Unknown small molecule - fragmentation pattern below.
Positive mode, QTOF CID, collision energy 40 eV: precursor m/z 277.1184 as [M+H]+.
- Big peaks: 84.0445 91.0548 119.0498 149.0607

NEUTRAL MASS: 276.1110
PRECURSOR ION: C14H17N2O4+
FRAGMENTS: 149.0607 C9H9O2+; 119.0498 C8H7O+; 91.0548 C7H7+
DIAGNOSTIC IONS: 91.0548 = benzyl/tropylium
FORMULA: C14H16N2O4
RDBE: 8
GROUPS: amide, lactam, benzene ring
SMILES: O=C1CCC(C(=O)NCCc2ccc3c(c2)OCO3)N1
